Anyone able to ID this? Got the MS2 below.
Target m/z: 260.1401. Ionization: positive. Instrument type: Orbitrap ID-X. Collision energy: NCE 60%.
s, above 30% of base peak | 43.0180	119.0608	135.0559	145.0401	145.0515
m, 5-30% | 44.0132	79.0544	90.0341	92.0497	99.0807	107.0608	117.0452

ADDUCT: [M+H]+
FORMULA: C14H17N3O2
SMILES: CC1OCCC1(C)NC(=O)c1cccc2[nH]ncc12
